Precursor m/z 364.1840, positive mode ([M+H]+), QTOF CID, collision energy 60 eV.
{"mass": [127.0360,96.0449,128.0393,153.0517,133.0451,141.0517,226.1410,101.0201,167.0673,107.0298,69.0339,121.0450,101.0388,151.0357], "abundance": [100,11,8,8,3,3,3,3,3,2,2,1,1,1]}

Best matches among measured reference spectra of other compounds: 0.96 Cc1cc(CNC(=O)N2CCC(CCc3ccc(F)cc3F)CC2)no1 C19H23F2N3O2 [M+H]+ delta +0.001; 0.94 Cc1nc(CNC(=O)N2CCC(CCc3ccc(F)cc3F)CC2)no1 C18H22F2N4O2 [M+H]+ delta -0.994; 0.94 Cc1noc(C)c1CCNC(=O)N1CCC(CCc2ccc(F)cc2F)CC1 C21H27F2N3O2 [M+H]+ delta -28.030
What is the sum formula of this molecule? C19H23F2N3O2
Which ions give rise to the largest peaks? 153.0517 C9H7F2+, 127.0360 C7H5F2+, 96.0449 C5H6NO+
Give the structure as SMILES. Cc1ocnc1CNC(=O)N1CCC(CCc2ccc(F)cc2F)CC1
